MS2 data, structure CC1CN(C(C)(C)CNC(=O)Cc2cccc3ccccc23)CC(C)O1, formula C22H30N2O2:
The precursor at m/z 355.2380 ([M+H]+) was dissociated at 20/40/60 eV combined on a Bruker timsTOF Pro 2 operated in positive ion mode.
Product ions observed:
> 30 %:
141.0706, 240.1390, 355.2386
5–30 %:
72.0816, 98.0969, 115.0547, 116.1075
Ion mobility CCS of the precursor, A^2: 185.4
